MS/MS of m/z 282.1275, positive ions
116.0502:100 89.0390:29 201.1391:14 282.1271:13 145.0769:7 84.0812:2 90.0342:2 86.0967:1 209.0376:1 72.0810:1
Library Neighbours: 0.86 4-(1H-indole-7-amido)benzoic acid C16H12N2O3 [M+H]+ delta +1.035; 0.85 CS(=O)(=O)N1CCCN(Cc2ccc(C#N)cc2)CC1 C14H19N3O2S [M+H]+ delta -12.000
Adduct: [M+H]+
Candidate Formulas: C11H13F2N7 (+0.6 ppm), C13H19N3O2S (+1.5 ppm), C10H17F6NO (-4.3 ppm), C11H24NO3PS (-4.4 ppm); 20 CHNOPSFCl formulas within 10 ppm
Formula: C13H19N3O2S
Fragments: 116.0502 C8H6N+, 89.0390 C7H5+
Smiles: CCCC(N)CNS(=O)(=O)Cc1cccc(C#N)c1
Instrument: Bruker timsTOF Pro 2
Collision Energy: 20/40/60 eV combined
Ccs: 169.5
